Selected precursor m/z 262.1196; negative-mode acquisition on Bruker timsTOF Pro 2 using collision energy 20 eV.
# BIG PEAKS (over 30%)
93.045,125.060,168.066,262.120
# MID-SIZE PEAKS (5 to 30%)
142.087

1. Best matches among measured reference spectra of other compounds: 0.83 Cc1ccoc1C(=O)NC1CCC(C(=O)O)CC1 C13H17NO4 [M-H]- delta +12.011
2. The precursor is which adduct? [M-H]-
3. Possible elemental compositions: C11H19F2N3S (+0.4 ppm), C13H17N3O3 (-0.4 ppm), C8H17F4N3O2 (+4.5 ppm), C11H22NO4P (-6.7 ppm); 12 CHNOPSFCl formulas within 10 ppm
4. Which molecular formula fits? C13H17N3O3
5. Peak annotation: 168.066 C8H10NO3-, 125.060 C7H9O2-, 93.045 C5H5N2-
6. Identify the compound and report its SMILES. O=C(Nc1cccnc1)NC1CCC(C(=O)O)CC1
